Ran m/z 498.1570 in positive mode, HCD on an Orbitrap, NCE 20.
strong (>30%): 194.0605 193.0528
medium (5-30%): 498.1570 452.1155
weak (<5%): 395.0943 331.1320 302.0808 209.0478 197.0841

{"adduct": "[M+H]+", "formula": "C21H28ClN5O5S", "precursor_ion": "C21H29ClN5O5S+", "groups": "ester; amide; aniline nitrogen; sulfonamide; benzene ring; piperazine; pyrazole", "smiles": "N1(S(=O)(=O)c2nn(CCC)cc2C(=O)NCC(=O)OCC)CCN(c2ccccc2Cl)CC1", "name": "ETHYL 2-[(3-{[4-(2-CHLOROPHENYL)PIPERAZIN-1-YL]SULFONYL}-1-PROPYL-1H-PYRAZOL-4-YL)FORMAMIDO]ACETATE"}
